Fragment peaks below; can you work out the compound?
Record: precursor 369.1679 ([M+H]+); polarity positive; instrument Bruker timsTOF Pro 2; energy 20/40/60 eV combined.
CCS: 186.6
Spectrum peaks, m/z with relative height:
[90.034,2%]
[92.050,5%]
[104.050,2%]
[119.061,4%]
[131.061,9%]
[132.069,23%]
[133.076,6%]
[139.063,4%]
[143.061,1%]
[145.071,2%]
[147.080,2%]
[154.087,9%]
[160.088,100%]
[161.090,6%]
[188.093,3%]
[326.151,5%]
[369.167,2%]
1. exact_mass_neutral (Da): 368.1597
2. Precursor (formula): C18H21N6O3+
3. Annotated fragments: 154.087 C8H12NO2+, 132.069 C8H8N2+, 131.061 C8H7N2+, 119.061 C7H7N2+, 92.050 C6H6N+
4. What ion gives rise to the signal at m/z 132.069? C8H8N2+
5. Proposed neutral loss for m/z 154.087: C10H9N5O
6. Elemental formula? C18H20N6O3
7. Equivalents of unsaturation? 12
8. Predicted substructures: amide, methoxy, aniline nitrogen, benzene ring
9. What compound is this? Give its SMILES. COc1ccc(OC)c(NC(=O)CNc2cccc(-n3nnnc3C)c2)c1
